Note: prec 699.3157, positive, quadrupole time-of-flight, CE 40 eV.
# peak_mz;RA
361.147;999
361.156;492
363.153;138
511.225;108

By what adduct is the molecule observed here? [2M+Na]+
Exact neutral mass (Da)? 338.1630
Composition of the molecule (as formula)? C20H22N2O3
